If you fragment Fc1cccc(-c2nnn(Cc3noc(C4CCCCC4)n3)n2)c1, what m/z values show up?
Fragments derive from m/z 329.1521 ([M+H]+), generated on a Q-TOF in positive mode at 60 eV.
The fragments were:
strong (>30%): 95.086 122.041
medium (5-30%): 95.030 [C6H4F+] 83.086 [C6H11+] 93.071 134.098 81.070 [C6H9+] 91.055 77.039 [C6H5+] 106.066 79.055 120.081 67.055 [C5H7+]
weak (<5%): 75.023 [C6H3+] 80.050 165.103 [C9H13N2O+] 94.065 93.058 74.015 107.073
